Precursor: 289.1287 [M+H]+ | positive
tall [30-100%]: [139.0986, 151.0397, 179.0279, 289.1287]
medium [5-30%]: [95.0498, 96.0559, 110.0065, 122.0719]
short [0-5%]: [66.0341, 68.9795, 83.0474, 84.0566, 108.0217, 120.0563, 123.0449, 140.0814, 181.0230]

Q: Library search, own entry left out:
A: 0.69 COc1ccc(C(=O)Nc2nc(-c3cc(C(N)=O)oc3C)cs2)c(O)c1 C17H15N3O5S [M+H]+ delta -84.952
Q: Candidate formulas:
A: C10H20F3N2O2P (-0.1 ppm), C14H16N4O3 (-2.8 ppm), C12H15F3N4O (+5.6 ppm), C13H21ClN2O3 (-9.2 ppm); 29 CHNOPSFCl formulas within 10 ppm
Q: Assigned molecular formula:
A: C14H16N4O3
Q: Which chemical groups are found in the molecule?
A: amide, phenol, methoxy, benzene ring
Q: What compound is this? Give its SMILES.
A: COc1ccc(C(=O)NC2CCc3ncnn3C2)c(O)c1
Q: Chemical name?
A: 2-hydroxy-4-methoxy-N-{5H,6H,7H,8H-[1,2,4]triazolo[1,5-a]pyridin-6-yl}benzamide
Q: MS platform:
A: Bruker timsTOF Pro 2
Q: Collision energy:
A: stepped 20/40/60 eV
Q: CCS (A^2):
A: 163.6
